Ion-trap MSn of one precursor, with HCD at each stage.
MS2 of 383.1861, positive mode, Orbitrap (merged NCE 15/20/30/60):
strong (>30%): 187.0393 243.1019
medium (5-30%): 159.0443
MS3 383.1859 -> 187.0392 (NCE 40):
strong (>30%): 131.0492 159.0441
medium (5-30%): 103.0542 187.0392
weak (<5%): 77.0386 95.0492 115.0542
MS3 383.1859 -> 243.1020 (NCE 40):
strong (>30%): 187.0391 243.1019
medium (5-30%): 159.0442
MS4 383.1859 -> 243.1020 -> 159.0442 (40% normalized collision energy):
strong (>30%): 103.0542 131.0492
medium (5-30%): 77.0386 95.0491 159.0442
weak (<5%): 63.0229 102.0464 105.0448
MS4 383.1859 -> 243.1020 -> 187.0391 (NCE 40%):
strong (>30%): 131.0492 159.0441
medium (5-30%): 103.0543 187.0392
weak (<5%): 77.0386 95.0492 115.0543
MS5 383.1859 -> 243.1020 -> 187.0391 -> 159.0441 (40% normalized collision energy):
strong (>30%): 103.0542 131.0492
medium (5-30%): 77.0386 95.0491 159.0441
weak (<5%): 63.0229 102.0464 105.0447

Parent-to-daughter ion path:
C23H27O5+ -(C12H20O2)-> C11H7O3+
C23H27O5+ -(C8H12O2)-> C15H15O3+ -(C5H8O)-> C10H7O2+
C23H27O5+ -(C8H12O2)-> C15H15O3+ -(C4H8)-> C11H7O3+ -(CO)-> C10H7O2+
- Determine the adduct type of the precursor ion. [M+H]+
- What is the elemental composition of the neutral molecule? C23H26O5
- What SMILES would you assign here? CC1(C)CC(=O)C2=C(C1)OC1=C(C(=O)CC(C)(C)C1)C2c1ccc(O)cc1O
